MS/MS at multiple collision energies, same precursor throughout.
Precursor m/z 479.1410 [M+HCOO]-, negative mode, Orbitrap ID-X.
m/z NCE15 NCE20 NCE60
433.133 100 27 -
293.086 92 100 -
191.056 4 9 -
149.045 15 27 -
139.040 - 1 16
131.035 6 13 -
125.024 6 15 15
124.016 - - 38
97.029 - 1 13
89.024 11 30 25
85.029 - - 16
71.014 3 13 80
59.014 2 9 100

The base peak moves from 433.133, C18H25O12-, at the lowest energy to 59.014, C2H3O2-, at the highest.
{"fragments": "433.133 C18H25O12-, 293.086 C11H17O9-, 149.045 C5H9O5-, 139.040 C7H7O3-, 131.035 C5H7O4-, 125.024 C6H5O3-, 124.016 C6H4O3-, 97.029 C5H5O2-", "formula": "C18H26O12", "name": "2-(4-Hydroxy-3-methoxyphenoxy)-6-[(3,4,5-trihydroxyoxan-2-yl)oxymethyl]oxane-3,4,5-triol", "smiles": "COc1cc(OC2OC(COC3OCC(O)C(O)C3O)C(O)C(O)C2O)ccc1O"}
